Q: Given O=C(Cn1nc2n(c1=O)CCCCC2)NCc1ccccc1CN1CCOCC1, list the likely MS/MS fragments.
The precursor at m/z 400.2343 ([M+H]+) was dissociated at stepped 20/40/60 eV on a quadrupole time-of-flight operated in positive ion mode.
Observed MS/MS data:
+++ [30-100%]: 166.098, 400.235
++ [5-30%]: 93.070, 96.081, 105.070, 120.081, 132.081, 190.123, 313.166
+ [0-5%]: 77.039, 91.055, 121.065, 193.109, 194.093
Collision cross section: 193.5
